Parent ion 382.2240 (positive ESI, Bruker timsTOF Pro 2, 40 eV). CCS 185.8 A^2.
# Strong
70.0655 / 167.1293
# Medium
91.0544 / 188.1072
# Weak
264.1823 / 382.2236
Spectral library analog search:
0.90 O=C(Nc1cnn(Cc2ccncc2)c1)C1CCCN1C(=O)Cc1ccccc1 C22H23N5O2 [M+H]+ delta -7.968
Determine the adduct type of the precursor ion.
[M+H]+
Formula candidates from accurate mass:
C21H27N5O2 (+0.7 ppm), C16H30F3N5S (-1.8 ppm), C13H28FN7O5 (+8.2 ppm); 36 CHNOPSFCl formulas within 10 ppm
Which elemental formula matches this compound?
C21H27N5O2
Any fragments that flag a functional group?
91.0544 = benzyl/tropylium; 70.0655 = pyrrolinium (proline/pyrrolidine immonium)
SMILES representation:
Cn1ccnc1N1CCN(C(=O)C2CCCN2C(=O)Cc2ccccc2)CC1
